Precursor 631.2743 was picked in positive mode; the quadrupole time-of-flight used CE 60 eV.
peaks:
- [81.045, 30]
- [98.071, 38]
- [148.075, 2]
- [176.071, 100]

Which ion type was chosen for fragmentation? [2M+H]+
Formula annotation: C15H17N5O3
Determine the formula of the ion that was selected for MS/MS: C30H35N10O6+
Note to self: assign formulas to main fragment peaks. 176.071 C10H10NO2+; 98.071 C4H8N3+; 81.045 C4H5N2+
Name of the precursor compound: 1-[1-(3-oxo-3,4-dihydro-2H-1,4-benzoxazin-6-yl)ethyl]-3-[(1H-pyrazol-3-yl)methyl]urea
Propose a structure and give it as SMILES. CC(NC(=O)NCc1cc[nH]n1)c1ccc2c(c1)NC(=O)CO2
